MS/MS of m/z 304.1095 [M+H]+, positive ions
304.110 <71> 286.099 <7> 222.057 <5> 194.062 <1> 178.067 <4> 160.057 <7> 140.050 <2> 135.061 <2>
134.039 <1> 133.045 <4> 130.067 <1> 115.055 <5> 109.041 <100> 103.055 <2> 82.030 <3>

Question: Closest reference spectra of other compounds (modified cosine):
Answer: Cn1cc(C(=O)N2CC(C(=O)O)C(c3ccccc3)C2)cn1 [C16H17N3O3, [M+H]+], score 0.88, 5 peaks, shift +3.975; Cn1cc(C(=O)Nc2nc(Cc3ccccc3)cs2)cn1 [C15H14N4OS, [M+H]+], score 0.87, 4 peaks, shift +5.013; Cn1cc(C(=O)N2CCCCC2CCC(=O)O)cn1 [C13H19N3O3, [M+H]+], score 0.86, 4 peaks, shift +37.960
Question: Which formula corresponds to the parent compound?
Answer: C15H14FN3O3
Question: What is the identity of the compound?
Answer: 6-fluoro-2-(1-methyl-1H-pyrazole-4-carbonyl)-1,2,3,4-tetrahydroisoquinoline-7-carboxylic acid
Question: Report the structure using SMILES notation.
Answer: Cn1cc(C(=O)N2CCc3cc(F)c(C(=O)O)cc3C2)cn1
Question: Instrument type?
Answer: Bruker timsTOF Pro 2
Question: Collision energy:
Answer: 20/40/60 eV combined
Question: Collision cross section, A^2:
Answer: 242.1
